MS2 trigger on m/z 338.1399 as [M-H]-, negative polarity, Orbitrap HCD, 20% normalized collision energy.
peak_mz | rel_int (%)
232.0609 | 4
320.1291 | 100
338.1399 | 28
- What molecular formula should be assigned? C20H21NO4
- Note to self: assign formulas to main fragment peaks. 320.1291 C20H18NO3-, 232.0609 C12H10NO4-
- Substructures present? ester, amide, alcohol, methoxy, benzene ring
- Candidate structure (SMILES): COC(=O)c1ccc(C(=O)NCC2(O)CCc3ccccc3C2)cc1
